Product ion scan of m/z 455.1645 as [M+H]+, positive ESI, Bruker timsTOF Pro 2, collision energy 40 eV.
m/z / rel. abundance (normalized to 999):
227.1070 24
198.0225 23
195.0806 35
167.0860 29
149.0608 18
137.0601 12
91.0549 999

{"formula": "C24H26N2O5S", "smiles": "c1ccc(NS(C)(=O)=O)c(C(=O)N(C)Cc2ccc(OCc3ccccc3)c(OC)c2)c1"}
